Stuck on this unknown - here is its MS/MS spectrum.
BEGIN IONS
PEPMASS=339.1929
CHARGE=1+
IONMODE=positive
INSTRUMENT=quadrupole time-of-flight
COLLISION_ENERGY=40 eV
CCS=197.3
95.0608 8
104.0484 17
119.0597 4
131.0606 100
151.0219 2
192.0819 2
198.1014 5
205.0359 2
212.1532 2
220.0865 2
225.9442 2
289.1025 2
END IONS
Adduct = [M+H]+
Formula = C18H22N6O
Smiles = CN1C(=O)CCC(NCc2cnn3ccccc23)C1c1ccnn1C
Name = (5R,6R)-1-methyl-6-(1-methyl-1H-pyrazol-5-yl)-5-[({pyrazolo[1,5-a]pyridin-3-yl}methyl)amino]piperidin-2-one
